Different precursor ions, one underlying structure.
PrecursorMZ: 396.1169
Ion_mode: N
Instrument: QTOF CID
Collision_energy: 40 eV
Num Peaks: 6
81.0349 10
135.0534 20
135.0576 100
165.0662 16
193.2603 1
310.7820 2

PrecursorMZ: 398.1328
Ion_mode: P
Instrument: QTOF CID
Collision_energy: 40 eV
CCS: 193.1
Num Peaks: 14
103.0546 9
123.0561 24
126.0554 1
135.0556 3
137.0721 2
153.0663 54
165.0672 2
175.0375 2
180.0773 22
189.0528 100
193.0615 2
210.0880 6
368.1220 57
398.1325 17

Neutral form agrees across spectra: 397.1242 from 396.1169 as [M-H]-, 397.1255 from 398.1328 as [M+H]+.
Elemental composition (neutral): C18H18F3N3O4. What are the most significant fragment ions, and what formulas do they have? from the [M+H]+ precursor, 368.1220 C17H17F3N3O3+; 189.0528 C9H8F3O+; 180.0773 C8H10N3O2+; 153.0663 C7H9N2O2+; 103.0546 C8H7+. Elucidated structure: c1(C(C)NC(=O)Cn2cnc3c(c2=O)COCC3)ccc(OC(F)(F)F)cc1. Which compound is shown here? 2-{4-oxo-3H,4H,5H,7H,8H-pyrano[4,3-d]pyrimidin-3-yl}-N-{1-[4-(trifluoromethoxy)phenyl]ethyl}acetamide.
